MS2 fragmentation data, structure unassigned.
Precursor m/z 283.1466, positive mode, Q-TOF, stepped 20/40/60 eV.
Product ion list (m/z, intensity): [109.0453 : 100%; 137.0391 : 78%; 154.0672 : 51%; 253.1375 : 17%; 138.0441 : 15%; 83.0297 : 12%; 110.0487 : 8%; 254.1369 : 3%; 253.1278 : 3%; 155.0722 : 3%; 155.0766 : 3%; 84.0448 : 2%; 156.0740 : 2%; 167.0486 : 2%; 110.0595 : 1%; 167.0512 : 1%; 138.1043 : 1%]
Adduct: [M+H]+
Neutral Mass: 282.1380
Precursor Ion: C14H20FN2O3+
Fragments: 253.1375 C13H18FN2O2+, 154.0672 C8H9FNO+, 109.0453 C7H6F+, 83.0297 C5H4F+
Neutral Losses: CH2O (formaldehyde) to 253.1375
Diagnostic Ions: 109.0453 = fluorobenzyl
Formula: C14H19FN2O3
Rdbe: 6
Groups: urea; benzene ring; aryl fluoride
Smiles: CC(C)CNC(=O)NCc1cc(F)cc2c1OCOC2
